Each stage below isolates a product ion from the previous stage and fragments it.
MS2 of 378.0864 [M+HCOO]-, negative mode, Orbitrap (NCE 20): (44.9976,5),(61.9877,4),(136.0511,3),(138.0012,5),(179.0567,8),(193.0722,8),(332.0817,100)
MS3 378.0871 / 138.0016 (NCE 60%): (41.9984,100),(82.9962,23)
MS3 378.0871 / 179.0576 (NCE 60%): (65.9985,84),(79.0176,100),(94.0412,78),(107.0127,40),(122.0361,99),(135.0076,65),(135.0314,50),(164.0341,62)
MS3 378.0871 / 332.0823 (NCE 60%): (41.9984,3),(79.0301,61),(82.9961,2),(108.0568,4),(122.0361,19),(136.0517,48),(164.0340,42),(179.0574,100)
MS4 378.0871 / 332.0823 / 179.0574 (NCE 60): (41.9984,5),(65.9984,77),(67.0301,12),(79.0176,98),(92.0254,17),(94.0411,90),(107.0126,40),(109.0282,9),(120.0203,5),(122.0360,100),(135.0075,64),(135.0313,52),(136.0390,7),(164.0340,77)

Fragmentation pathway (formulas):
C15H16N5O5S-, minus C9H12N4O4 gives C6H4NOS-
C15H16N5O5S-, minus C8H9NO3S gives C7H7N4O2-
C15H16N5O5S-, minus CH2O2 gives C14H14N5O3S-, minus C7H7NOS gives C7H7N4O2-
1. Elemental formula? C14H15N5O3S
2. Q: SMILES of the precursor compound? Cn1c(=O)c2c(ncn2CC(=O)NCc2ccsc2)n(C)c1=O
